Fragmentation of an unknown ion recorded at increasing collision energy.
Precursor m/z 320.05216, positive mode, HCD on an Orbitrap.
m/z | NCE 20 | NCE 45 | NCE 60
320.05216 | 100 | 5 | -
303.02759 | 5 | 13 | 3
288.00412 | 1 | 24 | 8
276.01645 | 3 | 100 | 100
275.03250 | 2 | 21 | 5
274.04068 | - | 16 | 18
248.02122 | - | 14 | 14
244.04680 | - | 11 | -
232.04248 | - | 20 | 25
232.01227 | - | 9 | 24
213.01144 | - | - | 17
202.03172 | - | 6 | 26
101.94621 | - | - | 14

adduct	[M+H]+
fragments	303.02759 C14H11N2O2S2+, 288.00412 C13H8N2O2S2+, 275.03250 C13H11N2OS2+
formula	C14H13N3O2S2
smiles	COc1cccc(-c2cc3nc(SC)n(N)c(=O)c3s2)c1
